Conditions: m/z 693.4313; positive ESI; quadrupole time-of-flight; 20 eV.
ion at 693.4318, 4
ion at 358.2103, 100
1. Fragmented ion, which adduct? [2M+Na]+
2. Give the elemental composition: C18H29N3O3
